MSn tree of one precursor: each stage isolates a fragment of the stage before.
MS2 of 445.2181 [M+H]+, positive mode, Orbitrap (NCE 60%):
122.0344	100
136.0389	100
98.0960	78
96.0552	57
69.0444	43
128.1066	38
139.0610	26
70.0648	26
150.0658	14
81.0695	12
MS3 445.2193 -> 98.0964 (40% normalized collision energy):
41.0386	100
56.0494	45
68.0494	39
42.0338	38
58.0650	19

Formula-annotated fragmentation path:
C21H29N6O5+ -(C15H17N5O5)-> C6H12N+
{"formula": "C21H28N6O5", "smiles": "CC1CN(C(=O)Cn2cc(NC(=O)NC(CC)c3cccc([N+](=O)[O-])c3)cn2)CC(C)O1"}
